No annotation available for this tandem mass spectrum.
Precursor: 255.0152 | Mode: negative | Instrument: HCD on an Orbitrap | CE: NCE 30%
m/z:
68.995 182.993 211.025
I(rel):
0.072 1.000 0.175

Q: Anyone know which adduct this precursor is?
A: [M-H]-
Q: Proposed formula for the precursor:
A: C8H7ClF3N2O2-
Q: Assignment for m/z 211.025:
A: C7H7ClF3N2-
Q: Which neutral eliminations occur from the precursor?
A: CO2 (carbon dioxide) to 211.025
Q: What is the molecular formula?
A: C8H8ClF3N2O2
Q: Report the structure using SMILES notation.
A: Cc1c(Cl)c(C(F)(F)F)nn1C(C)C(=O)O
